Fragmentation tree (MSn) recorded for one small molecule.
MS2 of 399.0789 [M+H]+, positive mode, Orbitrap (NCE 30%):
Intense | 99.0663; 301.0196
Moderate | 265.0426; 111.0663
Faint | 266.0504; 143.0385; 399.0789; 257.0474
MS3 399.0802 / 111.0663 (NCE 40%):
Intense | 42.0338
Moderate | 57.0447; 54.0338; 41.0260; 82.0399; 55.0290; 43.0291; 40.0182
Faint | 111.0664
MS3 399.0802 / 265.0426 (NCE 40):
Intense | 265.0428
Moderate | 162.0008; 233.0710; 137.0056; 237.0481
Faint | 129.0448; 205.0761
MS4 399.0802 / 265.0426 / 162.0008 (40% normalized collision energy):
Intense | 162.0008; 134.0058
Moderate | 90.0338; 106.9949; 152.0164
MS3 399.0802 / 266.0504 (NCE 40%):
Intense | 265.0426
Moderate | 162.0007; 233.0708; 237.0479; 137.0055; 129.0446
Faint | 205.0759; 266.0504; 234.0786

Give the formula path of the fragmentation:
C18H16ClN6OS+, minus C3H7ClN4 gives C15H9N2OS+
FORMULA	C18H15ClN6OS
SMILES	Cc1nnc(SCc2nc3ccccc3c(=O)n2-c2ccccc2Cl)n1N
